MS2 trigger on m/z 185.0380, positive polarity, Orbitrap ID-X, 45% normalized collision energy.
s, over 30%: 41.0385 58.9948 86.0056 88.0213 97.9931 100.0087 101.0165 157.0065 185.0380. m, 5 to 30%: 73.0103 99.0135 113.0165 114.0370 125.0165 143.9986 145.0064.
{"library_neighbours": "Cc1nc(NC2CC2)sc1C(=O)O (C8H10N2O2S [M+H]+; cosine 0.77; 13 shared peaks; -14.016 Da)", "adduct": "[M+H]+", "candidate_formulas": "C7H8N2O2S (+0.4 ppm), C7H5F5 (-2.3 ppm), C6H10ClFO3 (+2.6 ppm); 5 CHNOPSFCl formulas within 5 ppm", "formula": "C7H8N2O2S", "precursor_ion": "C7H9N2O2S+", "smiles": "O=C(O)c1cnc(NC2CC2)s1", "name": "2-(cyclopropylamino)-1,3-thiazole-5-carboxylic acid"}
